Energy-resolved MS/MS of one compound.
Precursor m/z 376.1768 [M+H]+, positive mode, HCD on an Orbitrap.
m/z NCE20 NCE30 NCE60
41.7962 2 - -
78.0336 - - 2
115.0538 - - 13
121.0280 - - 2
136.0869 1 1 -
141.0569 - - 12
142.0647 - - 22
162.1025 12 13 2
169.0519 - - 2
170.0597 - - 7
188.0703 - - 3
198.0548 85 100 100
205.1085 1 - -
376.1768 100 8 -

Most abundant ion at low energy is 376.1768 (C21H22N5O2+); at high energy it is 198.0548 (C12H8NO2+).
{"fragments": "198.0548 C12H8NO2+; 162.1025 C9H12N3+; 142.0647 C10H8N+; 141.0569 C10H7N+", "formula": "C21H21N5O2", "smiles": "C1CC(c2ccnc(N)n2)CN(C(=O)c2ccc(Oc3cccnc3)cc2)C1"}
